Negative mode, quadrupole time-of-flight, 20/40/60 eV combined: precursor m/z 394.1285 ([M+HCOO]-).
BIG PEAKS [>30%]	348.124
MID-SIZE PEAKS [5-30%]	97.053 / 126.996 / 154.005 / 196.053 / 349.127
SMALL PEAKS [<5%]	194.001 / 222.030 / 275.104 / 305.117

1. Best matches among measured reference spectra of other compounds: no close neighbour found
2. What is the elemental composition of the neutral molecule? C16H20ClN5O2
3. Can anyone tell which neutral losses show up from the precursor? CH2O2 (formic acid from the adduct) to 348.124
4. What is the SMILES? CCn1cnnc1CNC(=O)NC1CCCOc2cc(Cl)ccc21
5. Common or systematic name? 1-(8-chloro-2,3,4,5-tetrahydro-1-benzoxepin-5-yl)-3-[(4-ethyl-4H-1,2,4-triazol-3-yl)methyl]urea
